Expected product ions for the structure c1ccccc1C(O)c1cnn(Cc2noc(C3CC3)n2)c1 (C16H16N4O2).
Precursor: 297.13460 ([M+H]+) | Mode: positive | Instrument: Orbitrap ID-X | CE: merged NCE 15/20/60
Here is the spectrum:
• 68.04937: 61
• 69.03339: 119
• 79.05413: 116
• 81.04466: 43
• 91.05415: 47
• 95.04909: 50
• 105.03343: 96
• 115.05419: 65
• 123.06646: 62
• 130.06509: 32
• 140.04945: 92
• 157.07601: 105
• 169.07611: 50
• 175.08658: 43
• 187.08662: 50
• 196.08701: 38
• 212.08186: 35
• 229.10846: 79
• 279.12409: 1000
• 297.13462: 190
